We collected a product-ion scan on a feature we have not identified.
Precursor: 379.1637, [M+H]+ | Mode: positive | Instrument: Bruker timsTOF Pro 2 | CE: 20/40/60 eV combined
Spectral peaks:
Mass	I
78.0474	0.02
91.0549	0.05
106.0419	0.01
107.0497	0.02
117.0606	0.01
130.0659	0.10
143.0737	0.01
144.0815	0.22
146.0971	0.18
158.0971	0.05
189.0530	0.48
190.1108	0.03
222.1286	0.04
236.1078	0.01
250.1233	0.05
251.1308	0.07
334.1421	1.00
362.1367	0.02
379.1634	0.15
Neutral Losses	CH3NO (formamide (or NH3 + CO)) to 334.1421
Formula	C20H21F3N2O2
Smiles	FC(F)(F)COc1cccc(CN2c3ccccc3C(C(N)=O)CC2C)c1
